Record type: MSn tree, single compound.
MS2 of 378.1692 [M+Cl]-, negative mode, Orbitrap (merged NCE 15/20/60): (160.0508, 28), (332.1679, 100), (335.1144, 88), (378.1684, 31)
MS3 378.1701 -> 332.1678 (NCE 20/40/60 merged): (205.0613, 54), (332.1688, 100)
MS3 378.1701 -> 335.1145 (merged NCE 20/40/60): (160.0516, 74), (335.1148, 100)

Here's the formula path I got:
C18H25ClN5O2- -(C3H7)-> C15H18ClN5O2-
1. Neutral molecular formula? C18H25N5O2
2. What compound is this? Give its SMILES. Cc1nc(-c2cccc(NC(=O)NCCC3CCN(C)CC3)c2)no1
